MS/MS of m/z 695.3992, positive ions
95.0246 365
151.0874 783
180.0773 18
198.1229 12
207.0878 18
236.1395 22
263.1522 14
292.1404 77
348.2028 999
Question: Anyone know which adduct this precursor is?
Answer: [2M+H]+
Question: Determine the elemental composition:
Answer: C17H25N5O3
Question: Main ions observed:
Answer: 348.2028 C17H26N5O3+, 151.0874 C8H11N2O+, 95.0246 C4H3N2O+
Question: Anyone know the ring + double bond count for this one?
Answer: 8
Question: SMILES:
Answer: CC(C)c1nnc(C2COCCN2C(=O)c2cnn(C(C)(C)C)c2)o1
Question: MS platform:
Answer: Bruker timsTOF Pro 2
Question: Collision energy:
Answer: 20/40/60 eV combined
Question: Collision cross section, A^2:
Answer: 258.1
